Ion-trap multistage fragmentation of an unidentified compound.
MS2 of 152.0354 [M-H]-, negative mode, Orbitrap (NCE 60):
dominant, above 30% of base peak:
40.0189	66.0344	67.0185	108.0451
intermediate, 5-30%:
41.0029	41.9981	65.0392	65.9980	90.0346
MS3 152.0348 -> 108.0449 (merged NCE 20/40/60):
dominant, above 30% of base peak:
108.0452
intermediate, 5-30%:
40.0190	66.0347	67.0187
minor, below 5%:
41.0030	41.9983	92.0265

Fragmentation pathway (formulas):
C7H6NO3- -(CO2)-> C6H6NO-
What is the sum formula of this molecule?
C7H7NO3
2D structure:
c1(O)cc(N)ccc1C(=O)O
State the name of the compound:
4-Aminosalicylic acid
